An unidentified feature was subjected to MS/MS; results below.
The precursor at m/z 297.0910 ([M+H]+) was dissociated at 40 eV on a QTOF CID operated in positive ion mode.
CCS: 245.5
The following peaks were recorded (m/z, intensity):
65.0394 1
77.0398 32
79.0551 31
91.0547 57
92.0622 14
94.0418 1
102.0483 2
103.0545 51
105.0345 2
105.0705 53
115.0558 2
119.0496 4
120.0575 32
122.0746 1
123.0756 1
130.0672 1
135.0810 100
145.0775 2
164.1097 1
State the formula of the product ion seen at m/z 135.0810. C9H11O+
Neutral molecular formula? C13H16N2O4S
Any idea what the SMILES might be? COc1c(C)cc(C)cc1S(=O)(=O)Nc1cnoc1C
